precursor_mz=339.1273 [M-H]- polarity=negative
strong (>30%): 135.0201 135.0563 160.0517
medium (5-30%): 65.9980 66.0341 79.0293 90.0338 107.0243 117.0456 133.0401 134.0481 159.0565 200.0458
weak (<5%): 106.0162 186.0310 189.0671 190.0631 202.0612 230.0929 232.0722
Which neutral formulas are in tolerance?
C15H18F2N4O3 (-0.4 ppm), C15H21ClF4N2 (+4.8 ppm), C13H18ClFN8 (+5.5 ppm), C9H20F4N4O5 (-7.1 ppm), C9H21ClN8O4 (-8.4 ppm); 59 CHNOPSFCl formulas within 10 ppm
Q: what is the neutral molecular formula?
C15H18F2N4O3
If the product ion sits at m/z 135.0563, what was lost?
C8H10F2N2O2
In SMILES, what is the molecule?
O=C(c1cc(=O)[nH]c(C2CC2)n1)N1CCCCNC(=O)C(F)(F)C1
Which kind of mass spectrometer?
Bruker timsTOF Pro 2
Collision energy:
60 eV
CCS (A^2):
173.8
